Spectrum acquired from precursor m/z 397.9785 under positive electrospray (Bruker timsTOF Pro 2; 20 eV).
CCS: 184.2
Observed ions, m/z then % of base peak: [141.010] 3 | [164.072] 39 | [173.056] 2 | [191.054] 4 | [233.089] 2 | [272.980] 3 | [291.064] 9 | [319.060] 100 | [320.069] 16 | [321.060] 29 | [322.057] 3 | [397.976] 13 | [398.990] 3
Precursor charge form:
[M+H]+
What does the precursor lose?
Br (a bromine radical) to 319.060
Candidate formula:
C16H13BrClNO4
Count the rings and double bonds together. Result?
10
Functional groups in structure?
amide; benzene ring; aryl chloride; aryl bromide
Propose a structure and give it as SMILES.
O=C(COc1ccc(Cl)cc1)Nc1cc2c(cc1Br)OCCO2
